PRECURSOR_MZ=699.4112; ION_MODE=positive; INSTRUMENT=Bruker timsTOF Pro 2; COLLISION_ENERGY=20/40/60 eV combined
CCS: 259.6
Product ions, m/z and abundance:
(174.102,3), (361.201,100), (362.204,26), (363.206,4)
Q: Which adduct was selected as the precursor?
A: [2M+Na]+
Q: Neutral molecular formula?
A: C20H26N4O
Q: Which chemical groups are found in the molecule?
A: urea, benzene ring, piperidine, pyrazole
Q: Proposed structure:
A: O=C(NCC1(Cc2ccccc2)CC1)N1CCC(n2cccn2)CC1
